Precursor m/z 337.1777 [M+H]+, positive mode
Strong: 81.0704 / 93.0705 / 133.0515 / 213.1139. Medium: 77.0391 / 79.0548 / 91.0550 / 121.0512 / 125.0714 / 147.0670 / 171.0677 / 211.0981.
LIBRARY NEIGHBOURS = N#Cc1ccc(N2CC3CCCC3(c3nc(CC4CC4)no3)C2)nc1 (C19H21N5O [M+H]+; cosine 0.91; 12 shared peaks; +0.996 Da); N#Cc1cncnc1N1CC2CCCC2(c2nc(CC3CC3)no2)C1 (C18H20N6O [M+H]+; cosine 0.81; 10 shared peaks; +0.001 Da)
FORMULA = C18H20N6O
FRAGMENTS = 213.1139 C12H13N4+, 133.0515 C6H5N4+, 125.0714 C6H9N2O+, 93.0705 C7H9+, 81.0704 C6H9+
GROUPS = nitrile, pyrrolidine
SMILES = N#Cc1cnc(N2CC3CCCC3(c3nc(CC4CC4)no3)C2)cn1
INSTRUMENT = Bruker timsTOF Pro 2
COLLISION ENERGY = 40 eV
CCS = 182.8
